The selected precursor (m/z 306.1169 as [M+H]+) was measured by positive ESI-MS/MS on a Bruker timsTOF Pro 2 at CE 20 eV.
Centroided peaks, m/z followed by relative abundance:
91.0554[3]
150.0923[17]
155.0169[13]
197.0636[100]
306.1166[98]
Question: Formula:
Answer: C16H19NO3S
Question: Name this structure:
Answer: 4-methyl-1-[3-(4-methylbenzenesulfonyl)propyl]-1,2-dihydropyridin-2-one
Question: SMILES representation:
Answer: Cc1ccc(S(=O)(=O)CCCn2ccc(C)cc2=O)cc1
